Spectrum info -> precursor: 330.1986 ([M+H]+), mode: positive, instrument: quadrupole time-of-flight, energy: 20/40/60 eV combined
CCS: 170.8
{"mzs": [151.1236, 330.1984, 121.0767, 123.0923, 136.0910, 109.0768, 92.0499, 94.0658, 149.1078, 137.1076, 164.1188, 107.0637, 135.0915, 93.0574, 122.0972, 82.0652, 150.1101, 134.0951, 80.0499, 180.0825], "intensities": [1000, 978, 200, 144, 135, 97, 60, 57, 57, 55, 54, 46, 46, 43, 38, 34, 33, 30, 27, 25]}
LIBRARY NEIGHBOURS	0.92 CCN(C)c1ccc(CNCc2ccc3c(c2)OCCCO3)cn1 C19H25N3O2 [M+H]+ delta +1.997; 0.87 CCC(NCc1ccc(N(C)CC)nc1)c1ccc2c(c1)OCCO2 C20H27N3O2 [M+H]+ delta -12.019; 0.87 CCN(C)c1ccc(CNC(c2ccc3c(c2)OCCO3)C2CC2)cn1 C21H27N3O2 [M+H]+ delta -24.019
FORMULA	C19H24FN3O
FRAGMENTS	149.1078 C9H13N2+; 137.1076 C8H13N2+; 135.0915 C8H11N2+; 93.0574 C6H7N+; 92.0499 C6H6N+
GROUPS	secondary amine; benzene ring; pyridine; aryl fluoride
SMILES	CCN(C)c1ccc(CNC2CCCOc3c(F)cccc32)cn1
